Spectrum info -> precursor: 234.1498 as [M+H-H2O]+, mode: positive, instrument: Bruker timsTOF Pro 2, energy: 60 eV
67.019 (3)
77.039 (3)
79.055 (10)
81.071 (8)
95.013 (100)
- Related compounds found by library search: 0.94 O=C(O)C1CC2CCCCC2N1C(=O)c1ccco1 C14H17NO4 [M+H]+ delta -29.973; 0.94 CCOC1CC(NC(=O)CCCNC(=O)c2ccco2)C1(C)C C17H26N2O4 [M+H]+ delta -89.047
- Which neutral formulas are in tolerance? C11H22FNO4 (-0.8 ppm), C7H21N7OS (+1.0 ppm), C14H21NO3 (+3.8 ppm), C12H23F2NS (+4.6 ppm); 9 CHNOPSFCl formulas within 10 ppm
- What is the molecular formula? C14H21NO3
- Main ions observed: 95.013 C5H3O2+, 81.071 C6H9+, 79.055 C6H7+
- Canonical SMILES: CC(O)(CNC(=O)c1ccoc1)C1CCCCC1
- Compound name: N-(2-cyclohexyl-2-hydroxypropyl)furan-3-carboxamide
